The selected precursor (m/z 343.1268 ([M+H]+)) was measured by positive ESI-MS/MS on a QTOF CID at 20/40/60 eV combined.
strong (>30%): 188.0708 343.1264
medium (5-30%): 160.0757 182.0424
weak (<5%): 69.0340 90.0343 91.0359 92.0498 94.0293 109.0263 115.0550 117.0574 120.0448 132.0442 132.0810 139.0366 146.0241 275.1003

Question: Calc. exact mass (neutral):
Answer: 342.1191
Question: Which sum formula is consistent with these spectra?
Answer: C16H17F3N2O3
Question: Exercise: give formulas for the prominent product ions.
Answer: 188.0708 C11H10NO2+, 182.0424 C6H7F3NO2+, 160.0757 C10H10NO+, 120.0448 C7H6NO+, 92.0498 C6H6N+
Question: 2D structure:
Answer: O=C(Nc1cccc(C(=O)N2CCC(O)(C(F)(F)F)C2)c1)C1CC1
